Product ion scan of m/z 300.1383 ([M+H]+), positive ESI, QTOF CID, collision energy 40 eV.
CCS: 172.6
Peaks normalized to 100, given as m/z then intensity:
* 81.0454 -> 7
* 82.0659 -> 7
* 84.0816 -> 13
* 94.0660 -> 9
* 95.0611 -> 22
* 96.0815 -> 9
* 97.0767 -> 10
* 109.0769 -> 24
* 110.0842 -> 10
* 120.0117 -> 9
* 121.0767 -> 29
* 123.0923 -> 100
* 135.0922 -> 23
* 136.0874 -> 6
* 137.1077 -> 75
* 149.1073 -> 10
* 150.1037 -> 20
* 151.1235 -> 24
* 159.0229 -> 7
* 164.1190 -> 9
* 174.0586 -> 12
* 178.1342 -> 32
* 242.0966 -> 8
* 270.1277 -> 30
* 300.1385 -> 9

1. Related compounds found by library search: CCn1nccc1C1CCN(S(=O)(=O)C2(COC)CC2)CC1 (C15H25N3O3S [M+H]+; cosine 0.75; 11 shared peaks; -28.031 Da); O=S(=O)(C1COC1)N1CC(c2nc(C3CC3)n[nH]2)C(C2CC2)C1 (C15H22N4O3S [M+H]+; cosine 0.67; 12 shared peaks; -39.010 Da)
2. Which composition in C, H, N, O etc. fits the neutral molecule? C13H21N3O3S
3. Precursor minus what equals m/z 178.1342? C3H6O3S
4. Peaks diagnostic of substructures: 84.0816 = tetrahydropyridinium (piperidine type)
5. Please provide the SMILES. CCn1nccc1C1CCN(S(=O)(=O)C2COC2)CC1
